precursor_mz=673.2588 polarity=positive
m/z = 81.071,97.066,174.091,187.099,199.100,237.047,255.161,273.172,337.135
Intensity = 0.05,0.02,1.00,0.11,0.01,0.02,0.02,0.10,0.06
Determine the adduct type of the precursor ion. [2M+H]+
Composition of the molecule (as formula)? C15H20N4O3S
Fragment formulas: 81.071 C6H9+
Structural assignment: Cn1cnc(-c2cccc(NS(=O)(=O)CC3CCCCO3)c2)n1
MS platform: Bruker timsTOF Pro 2
Which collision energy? 60 eV
CCS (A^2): 259.5
